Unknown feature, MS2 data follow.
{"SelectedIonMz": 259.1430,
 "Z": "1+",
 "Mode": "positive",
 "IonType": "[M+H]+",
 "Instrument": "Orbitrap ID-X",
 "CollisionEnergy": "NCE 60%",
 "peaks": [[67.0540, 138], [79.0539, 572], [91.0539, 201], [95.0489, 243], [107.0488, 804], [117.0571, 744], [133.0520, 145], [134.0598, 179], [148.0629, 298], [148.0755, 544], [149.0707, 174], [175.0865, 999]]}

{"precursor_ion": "C15H19N2O2+", "formula": "C15H18N2O2", "smiles": "c12oc(N3CCOCC4(CC4)C3)nc1cccc2C", "name": "8-(7-methyl-1,3-benzoxazol-2-yl)-5-oxa-8-azaspiro[2.6]nonane"}
